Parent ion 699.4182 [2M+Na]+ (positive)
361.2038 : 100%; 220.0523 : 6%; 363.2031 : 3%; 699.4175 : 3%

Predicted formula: C17H30N4OS
Fragment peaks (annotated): 361.2038 C17H30N4NaOS+, 220.0523 C8H11N3NaOS+
Key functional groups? urea
Molecular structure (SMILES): CC(C1CCCCC1)N(C)C(=O)NCc1nnc(C(C)(C)C)s1
Instrument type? Bruker timsTOF Pro 2
Which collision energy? stepped 20/40/60 eV
Collision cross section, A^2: 268.9
